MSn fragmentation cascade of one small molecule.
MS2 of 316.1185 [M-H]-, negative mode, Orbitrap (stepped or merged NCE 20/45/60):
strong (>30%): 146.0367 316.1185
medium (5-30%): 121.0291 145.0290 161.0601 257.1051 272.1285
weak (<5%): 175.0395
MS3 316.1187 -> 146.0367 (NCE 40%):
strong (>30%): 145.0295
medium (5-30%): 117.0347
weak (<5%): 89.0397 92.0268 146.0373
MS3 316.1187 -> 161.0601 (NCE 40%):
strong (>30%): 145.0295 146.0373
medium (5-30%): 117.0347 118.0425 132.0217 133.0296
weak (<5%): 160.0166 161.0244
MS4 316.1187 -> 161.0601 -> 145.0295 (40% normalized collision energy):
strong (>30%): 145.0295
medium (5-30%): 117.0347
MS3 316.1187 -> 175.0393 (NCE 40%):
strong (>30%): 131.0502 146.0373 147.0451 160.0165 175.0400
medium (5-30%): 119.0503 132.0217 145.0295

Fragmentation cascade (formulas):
C17H18NO5- -(C8H12NO3)-> C9H6O2-
C17H18NO5- -(C7H9NO3)-> C10H9O2- -(CH4)-> C9H5O2-
C17H18NO5- -(C7H11NO2)-> C10H7O3-
Q: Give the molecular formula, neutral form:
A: C17H19NO5
Q: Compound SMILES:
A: COc1ccc2c(c1)C=C(C(=O)N1CCC(C(=O)O)CC1)CO2
